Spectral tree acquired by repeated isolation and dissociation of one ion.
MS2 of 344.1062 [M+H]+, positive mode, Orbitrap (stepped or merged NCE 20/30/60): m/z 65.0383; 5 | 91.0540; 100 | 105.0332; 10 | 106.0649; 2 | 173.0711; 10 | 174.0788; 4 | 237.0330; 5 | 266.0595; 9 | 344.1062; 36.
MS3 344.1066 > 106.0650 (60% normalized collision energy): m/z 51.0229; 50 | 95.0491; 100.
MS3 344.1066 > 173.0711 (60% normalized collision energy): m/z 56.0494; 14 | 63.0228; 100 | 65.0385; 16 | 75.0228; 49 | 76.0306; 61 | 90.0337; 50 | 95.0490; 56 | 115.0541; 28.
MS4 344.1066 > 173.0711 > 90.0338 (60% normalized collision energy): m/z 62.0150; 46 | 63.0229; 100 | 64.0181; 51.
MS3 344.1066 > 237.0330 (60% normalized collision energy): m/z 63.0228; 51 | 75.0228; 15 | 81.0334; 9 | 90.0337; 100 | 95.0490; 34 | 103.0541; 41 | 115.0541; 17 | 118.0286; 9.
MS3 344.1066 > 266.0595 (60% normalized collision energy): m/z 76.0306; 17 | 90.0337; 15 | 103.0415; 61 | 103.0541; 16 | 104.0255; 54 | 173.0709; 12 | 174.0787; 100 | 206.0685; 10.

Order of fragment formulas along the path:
C17H18N3O3S+ -(C10H10N2O3S)-> C7H8N+
C17H18N3O3S+ -(C7H9NO2S)-> C10H9N2O+
C17H18N3O3S+ -(C7H9N)-> C10H9N2O3S+
C17H18N3O3S+ -(C6H6)-> C11H12N3O3S+
Question: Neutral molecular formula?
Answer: C17H17N3O3S
Question: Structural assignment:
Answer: CCc1nnc(-c2cccc(S(=O)(=O)NCc3ccccc3)c2)o1
